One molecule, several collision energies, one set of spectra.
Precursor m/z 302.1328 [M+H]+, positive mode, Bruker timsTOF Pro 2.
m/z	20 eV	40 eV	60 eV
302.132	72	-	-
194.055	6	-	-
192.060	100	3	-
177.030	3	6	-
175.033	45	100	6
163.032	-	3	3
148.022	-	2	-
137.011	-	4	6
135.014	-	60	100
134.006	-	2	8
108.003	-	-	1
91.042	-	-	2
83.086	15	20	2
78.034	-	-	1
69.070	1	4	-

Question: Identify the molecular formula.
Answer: C16H19N3OS
Question: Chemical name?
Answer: 2,4-dimethyl-N-{[4-(pyridin-2-yl)-1,3-thiazol-2-yl]methyl}pent-4-enamide
Question: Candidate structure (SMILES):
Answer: C=C(C)CC(C)C(=O)NCc1nc(-c2ccccn2)cs1
